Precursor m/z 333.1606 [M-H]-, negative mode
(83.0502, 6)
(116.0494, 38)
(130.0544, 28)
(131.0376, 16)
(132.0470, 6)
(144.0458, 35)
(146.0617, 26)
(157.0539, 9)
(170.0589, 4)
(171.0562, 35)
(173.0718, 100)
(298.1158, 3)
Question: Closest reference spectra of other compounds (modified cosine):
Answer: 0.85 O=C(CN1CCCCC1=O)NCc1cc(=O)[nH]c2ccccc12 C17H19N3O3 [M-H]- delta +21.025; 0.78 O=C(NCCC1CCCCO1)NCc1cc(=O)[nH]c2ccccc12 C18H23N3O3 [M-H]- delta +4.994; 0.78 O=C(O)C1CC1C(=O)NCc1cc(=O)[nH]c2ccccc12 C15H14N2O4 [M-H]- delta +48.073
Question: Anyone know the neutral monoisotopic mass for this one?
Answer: 334.1681
Question: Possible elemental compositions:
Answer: C11H20F2N8O2 (+0.4 ppm), C21H22N2O2 (-0.8 ppm), C10H25ClF2N6O2 (-5.0 ppm), C15H27ClN2O4 (+5.8 ppm), C20H27ClO2 (-6.2 ppm); 38 CHNOPSFCl formulas within 10 ppm
Question: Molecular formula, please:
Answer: C21H22N2O2
Question: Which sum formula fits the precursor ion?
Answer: C21H21N2O2-
Question: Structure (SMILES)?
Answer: CCc1ccc(CCC(=O)NCc2cc(=O)[nH]c3ccccc23)cc1
Question: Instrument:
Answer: Bruker timsTOF Pro 2
Question: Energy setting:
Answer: 60 eV
Question: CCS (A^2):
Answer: 190.5
